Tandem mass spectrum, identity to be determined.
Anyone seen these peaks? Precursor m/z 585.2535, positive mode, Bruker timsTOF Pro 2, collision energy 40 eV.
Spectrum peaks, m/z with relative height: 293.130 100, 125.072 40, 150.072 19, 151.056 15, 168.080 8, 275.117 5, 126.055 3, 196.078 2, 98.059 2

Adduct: [2M+H]+
Neutral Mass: 292.1223
Precursor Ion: C30H35F2N4O6+
Formula: C15H17FN2O3
Rdbe: 8
Groups: amide, lactam, benzene ring, aryl fluoride
Smiles: O=C(NC1(c2ccccc2F)COC1)C1CCNC(=O)C1
Name: N-[3-(2-fluorophenyl)oxetan-3-yl]-2-oxopiperidine-4-carboxamide
